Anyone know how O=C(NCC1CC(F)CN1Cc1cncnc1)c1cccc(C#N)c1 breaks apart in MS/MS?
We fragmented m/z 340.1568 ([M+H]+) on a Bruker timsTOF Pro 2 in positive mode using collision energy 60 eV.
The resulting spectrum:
    66.034 (116)
    68.050 (172) C4H6N+
    75.024 (61)
    80.050 (310) C5H6N+
    81.045 (26)
    93.045 (512) C5H5N2+
    95.061 (473) C5H7N2+
    102.034 (999) C7H4N+
    120.045 (30) C7H6NO+
    120.057 (74)
    130.029 (565) C8H4NO+
    130.041 (240)
CCS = 184.4
